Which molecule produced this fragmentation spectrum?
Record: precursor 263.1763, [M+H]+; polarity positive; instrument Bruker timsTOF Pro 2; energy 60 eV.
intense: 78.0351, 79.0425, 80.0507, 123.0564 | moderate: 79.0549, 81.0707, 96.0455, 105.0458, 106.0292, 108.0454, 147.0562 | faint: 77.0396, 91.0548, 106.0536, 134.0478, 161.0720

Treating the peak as [M+H]+ leaves a neutral of 263.1763 - 1.0073 = 262.1690 Da.
Neutral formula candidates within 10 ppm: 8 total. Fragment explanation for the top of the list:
C12H23FN2O3 -0.9 ppm, 53%
C15H22N2O2 +3.4 ppm, 100%
C8H19FN8O +9.3 ppm, 73%
Most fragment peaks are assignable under C15H22N2O2, so it is kept (+3.4 ppm, RDBE 6).
Given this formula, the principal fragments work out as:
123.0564 C6H7N2O+, loss of C9H16O
108.0454 C6H6NO+, loss of C9H17NO
106.0292 C6H4NO+, loss of C9H19NO
105.0458 C6H5N2+, loss of C9H18O2
96.0455 C5H6NO+, loss of C10H17NO
80.0507 C5H6N+, loss of C10H17NO2
79.0549 C6H7+, loss of C9H16N2O2
79.0425 C5H5N+, loss of C10H18NO2
78.0351 C5H4N+, loss of C10H19NO2
The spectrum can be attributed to N-(3-methoxy-2,2,4,4-tetramethylcyclobutyl)pyridine-3-carboxamide, C15H22N2O2, COC1C(C)(C)C(NC(=O)c2cccnc2)C1(C)C.
